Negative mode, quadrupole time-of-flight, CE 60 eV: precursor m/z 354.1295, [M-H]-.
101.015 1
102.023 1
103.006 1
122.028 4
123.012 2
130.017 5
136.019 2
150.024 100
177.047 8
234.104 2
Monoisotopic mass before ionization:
355.1366
What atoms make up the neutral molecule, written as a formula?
C16H22FN3O3S
Groups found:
sulfonamide; benzene ring; piperidine; aryl fluoride
Any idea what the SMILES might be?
CC(C)CS(=O)(=O)N1CCC(Nc2nc3cc(F)ccc3o2)CC1
